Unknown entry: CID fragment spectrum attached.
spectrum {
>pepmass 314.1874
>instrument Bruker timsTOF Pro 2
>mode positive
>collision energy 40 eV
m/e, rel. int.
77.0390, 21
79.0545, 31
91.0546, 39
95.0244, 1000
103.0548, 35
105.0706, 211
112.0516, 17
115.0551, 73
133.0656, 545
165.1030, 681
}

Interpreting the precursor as [M+H]+ gives M = 314.1874 - 1.0073, i.e. 313.1801 Da.
Note: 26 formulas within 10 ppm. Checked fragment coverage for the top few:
C15H24FN3O3 -0.1 ppm, 97%
C18H23N3O2 +3.5 ppm, 100%
C13H24ClN7 +6.2 ppm, 97%
C11H20FN9O +8.4 ppm, 100%
Equal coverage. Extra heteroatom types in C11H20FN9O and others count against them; C18H23N3O2 stands (+3.5 ppm, RDBE 9).
Which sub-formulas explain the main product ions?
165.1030 C9H13N2O+, loss of C9H11NO
133.0656 C9H9O+, loss of C9H15N3O
115.0551 C9H7+, loss of C9H17N3O2
105.0706 C8H9+, loss of C10H15N3O2
103.0548 C8H7+, loss of C10H17N3O2
95.0244 C4H3N2O+, loss of C14H21NO
91.0546 C7H7+, loss of C11H17N3O2; benzyl/tropylium
79.0545 C6H7+, loss of C12H17N3O2
Fragment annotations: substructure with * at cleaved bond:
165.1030 *C(=O)c1ccn(C(CC)CC)n1
133.0656 *C1c2ccccc2CC1O
115.0551 *C1Cc2ccccc2C1*
95.0244 *C(=O)c1ccn(*)n1
Solution: N-[(1S,2R)-2-hydroxy-2,3-dihydro-1H-inden-1-yl]-1-(pentan-3-yl)-1H-pyrazole-3-carboxamide (C18H23N3O2), SMILES CCC(CC)n1ccc(C(=O)NC2c3ccccc3CC2O)n1.
